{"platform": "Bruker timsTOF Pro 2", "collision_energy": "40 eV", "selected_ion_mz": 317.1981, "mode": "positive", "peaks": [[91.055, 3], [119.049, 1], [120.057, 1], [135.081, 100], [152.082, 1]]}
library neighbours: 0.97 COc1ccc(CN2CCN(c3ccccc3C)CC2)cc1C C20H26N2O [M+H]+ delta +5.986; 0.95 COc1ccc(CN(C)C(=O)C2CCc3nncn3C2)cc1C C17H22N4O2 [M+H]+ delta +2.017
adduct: [M+H]+
candidate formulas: C17H24N4O2 (+2.8 ppm), C12H25ClN8 (+5.5 ppm), C22H24N2 (-9.9 ppm); 19 CHNOPSFCl formulas within 10 ppm
formula: C17H24N4O2
fragments: 135.081 C9H11O+, 91.055 C7H7+
diagnostic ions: 91.055 = benzyl/tropylium
groups: methoxy, urea, benzene ring, imidazole
smiles: COc1ccc(CN(C)C(=O)NCCCn2ccnc2)cc1C
